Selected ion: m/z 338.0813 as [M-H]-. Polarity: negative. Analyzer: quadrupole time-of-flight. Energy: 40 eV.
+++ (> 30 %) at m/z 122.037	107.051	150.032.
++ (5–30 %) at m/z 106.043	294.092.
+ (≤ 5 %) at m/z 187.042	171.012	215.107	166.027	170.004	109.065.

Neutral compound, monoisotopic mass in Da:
339.0889
Give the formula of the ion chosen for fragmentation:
C14H16N3O5S-
Molecular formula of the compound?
C14H17N3O5S
Connectivity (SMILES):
CCc1cc(NS(=O)(=O)c2cc(C)cc(C(=O)O)c2O)nn1C
Substance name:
3-[(5-ethyl-1-methyl-1H-pyrazol-3-yl)sulfamoyl]-2-hydroxy-5-methylbenzoic acid
